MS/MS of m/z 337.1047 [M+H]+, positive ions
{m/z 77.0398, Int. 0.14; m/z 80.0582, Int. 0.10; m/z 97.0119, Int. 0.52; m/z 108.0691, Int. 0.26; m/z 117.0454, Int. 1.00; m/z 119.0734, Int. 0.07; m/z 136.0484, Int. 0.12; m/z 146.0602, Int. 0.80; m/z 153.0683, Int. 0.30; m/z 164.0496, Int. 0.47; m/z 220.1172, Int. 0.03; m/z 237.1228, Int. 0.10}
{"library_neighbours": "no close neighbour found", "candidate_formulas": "C16H20N2O2S2 (+2.4 ppm), C11H12F4N6O2 (+4.9 ppm), C8H23Cl2N6O2P (-6.8 ppm), C10H16F4N2O6 (+8.8 ppm), C13H21F5S2 (-9.1 ppm); 92 CHNOPSFCl formulas within 10 ppm", "formula": "C16H20N2O2S2", "fragments": "97.0119 C5H5S+; 77.0398 C6H5+", "smiles": "CN(C)S(=O)(=O)N(Cc1cccs1)C1Cc2ccccc2C1", "instrument": "Bruker timsTOF Pro 2", "collision_energy": "60 eV", "ccs": "185.4"}
